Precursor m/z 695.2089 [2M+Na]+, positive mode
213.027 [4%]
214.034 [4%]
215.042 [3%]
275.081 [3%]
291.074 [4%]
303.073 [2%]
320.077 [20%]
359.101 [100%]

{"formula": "C19H16N2O4", "precursor_ion": "C38H32N4NaO8+", "fragments": "359.101 C19H16N2NaO4+; 291.074 C15H12N2NaO3+; 213.027 C9H6N2NaO3+", "rdbe": "13", "groups": "amide, benzene ring, furan, alkyne", "smiles": "c1(-c2ocnc2C(=O)N(C)Cc2ccccc2OCC#C)ccco1", "name": "5-(furan-2-yl)-N-methyl-N-{[2-(prop-2-yn-1-yloxy)phenyl]methyl}-1,3-oxazole-4-carboxamide", "instrument": "Bruker timsTOF Pro 2", "collision_energy": "stepped 20/40/60 eV", "ccs": "256.9"}
